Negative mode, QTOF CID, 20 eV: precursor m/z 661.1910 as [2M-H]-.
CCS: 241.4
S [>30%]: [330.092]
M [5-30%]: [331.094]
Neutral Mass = 331.0991
Formula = C16H17N3O3S
